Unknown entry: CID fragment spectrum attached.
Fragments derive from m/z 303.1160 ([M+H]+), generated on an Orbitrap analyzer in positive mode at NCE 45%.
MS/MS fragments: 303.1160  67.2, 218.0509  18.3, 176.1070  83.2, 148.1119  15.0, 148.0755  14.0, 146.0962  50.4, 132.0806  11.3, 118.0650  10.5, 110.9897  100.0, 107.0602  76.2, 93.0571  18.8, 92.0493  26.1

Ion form [M+H]+; neutral M computed as 303.1160 - 1.0073 = 302.1087.
Formula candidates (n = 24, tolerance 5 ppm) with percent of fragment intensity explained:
C16H18N2O2S -0.6 ppm, 100%
C11H19ClN6S +2.3 ppm, 73%
C13H19FN2O3S -4.4 ppm, 96%
C9H15FN8OS +4.5 ppm, 100%
Coverage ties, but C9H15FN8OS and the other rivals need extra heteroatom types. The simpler C16H18N2O2S is right (-0.6 ppm; RDBE 9).
Major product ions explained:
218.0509 C11H10N2OS+, loss of C5H9O
176.1070 C11H14NO+, loss of C5H5NOS
146.0962 C10H12N+, loss of C6H7NO2S
110.9897 C5H3OS+, loss of C11H16N2O
107.0602 C6H7N2+, loss of C10H12O2S
93.0571 C6H7N+, loss of C10H12NO2S
92.0493 C6H6N+, loss of C10H13NO2S
Observed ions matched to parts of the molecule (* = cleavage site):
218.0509 *C(NC(=O)c1ccsc1)c1cccnc1
176.1070 *C(c1cccnc1)C1CCOCC1
110.9897 *C(=O)c1ccsc1
107.0602 *NC(*)c1cccnc1
ID: O=C(NC(c1cccnc1)C1CCOCC1)c1ccsc1  FORMULA: C16H18N2O2S
